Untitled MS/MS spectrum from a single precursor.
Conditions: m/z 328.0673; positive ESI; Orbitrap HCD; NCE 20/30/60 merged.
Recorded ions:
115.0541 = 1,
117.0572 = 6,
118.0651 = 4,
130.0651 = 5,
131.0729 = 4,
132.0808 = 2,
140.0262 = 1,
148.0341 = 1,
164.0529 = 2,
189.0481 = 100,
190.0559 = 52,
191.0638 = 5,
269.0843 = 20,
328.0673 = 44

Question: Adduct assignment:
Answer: [M+H]+
Question: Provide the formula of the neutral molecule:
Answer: C17H14ClN3S
Question: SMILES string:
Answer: Cc1csc(=NN=Cc2ccccc2Cl)n1-c1ccccc1
